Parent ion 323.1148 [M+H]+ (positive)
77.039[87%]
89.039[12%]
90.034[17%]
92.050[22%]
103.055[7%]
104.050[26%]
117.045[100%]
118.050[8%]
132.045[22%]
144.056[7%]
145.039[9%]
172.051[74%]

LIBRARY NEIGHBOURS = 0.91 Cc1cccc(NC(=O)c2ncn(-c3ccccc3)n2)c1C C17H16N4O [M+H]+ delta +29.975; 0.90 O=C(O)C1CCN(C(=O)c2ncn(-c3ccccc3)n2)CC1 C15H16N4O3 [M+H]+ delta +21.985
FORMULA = C17H14N4O3
SMILES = O=C(O)Cc1cccc(NC(=O)c2ncn(-c3ccccc3)n2)c1
INSTRUMENT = Bruker timsTOF Pro 2
COLLISION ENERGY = 60 eV
CCS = 181.9
